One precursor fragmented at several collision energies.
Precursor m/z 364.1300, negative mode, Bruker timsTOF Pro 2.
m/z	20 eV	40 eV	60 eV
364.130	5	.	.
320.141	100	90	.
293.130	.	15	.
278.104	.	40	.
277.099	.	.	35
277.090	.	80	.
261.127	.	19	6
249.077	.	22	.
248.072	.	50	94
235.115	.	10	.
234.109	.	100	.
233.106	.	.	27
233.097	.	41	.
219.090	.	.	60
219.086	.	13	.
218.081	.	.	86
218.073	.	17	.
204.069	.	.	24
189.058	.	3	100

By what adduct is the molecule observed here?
[M-H]-
Formula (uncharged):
C20H19N3O4
SMILES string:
COC(=O)c1ccc(C=Cc2cc(C(=O)O)c3cnn(C(C)C)c3n2)cc1
